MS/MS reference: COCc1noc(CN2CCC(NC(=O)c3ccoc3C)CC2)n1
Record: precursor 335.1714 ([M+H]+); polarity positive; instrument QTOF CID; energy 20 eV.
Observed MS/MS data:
109.029 5 "C6H5O2+", 178.087 20 "C10H12NO2+", 221.130 100 "C12H17N2O2+", 335.172 7 "C16H23N4O4+"
